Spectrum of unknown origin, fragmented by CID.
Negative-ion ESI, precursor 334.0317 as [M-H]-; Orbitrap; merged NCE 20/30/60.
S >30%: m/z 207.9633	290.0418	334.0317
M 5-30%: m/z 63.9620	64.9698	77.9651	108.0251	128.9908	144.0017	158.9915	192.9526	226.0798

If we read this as [M-H]-, the neutral should be 334.0317 + 1.0073 = 335.0390 Da.
Accurate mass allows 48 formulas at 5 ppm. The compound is C13H15ClFNO4S (-1.4 ppm, 6 rings plus double bonds).
Which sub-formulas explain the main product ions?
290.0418 C12H14ClFNO2S-, loss of carbon dioxide (CO2)
128.9908 C6H3ClF-, loss of C7H11NO4S
77.9651 NO2S-, loss of C13H14ClFO2
64.9698 HO2S-, loss of C13H13ClFNO2
63.9620 O2S-, loss of C13H14ClFNO2
Pretty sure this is c1(Cl)ccc(F)cc1S(=O)(=O)N1CCCC1CCC(=O)O - formula checks out as C13H15ClFNO4S.
